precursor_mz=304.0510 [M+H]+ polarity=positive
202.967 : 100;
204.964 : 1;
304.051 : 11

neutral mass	303.0429
candidate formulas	C10H16Cl2FNO4 (-1.0 ppm), C11H14ClN3O3S (-2.4 ppm), C13H15Cl2NO3 (+2.7 ppm); 60 CHNOPSFCl formulas within 10 ppm
formula	C13H15Cl2NO3
precursor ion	C13H16Cl2NO3+
fragments	202.967 C8H5Cl2O2+
smiles	COc1cc(Cl)c(Cl)cc1C(=O)N1CCCOCC1
instrument	Bruker timsTOF Pro 2
collision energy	20 eV
ccs	164.8
